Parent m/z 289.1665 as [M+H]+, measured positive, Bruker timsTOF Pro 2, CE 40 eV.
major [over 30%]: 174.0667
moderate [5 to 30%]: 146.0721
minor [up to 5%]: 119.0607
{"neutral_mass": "288.1586", "formula": "C15H20N4O2", "fragments": "174.0667 C9H8N3O+, 146.0721 C8H8N3+", "groups": "amide; morpholine; pyrazole; pyrimidine", "smiles": "CCC1CN(C(=O)c2cnn3c(C)cc(C)nc23)CCO1"}
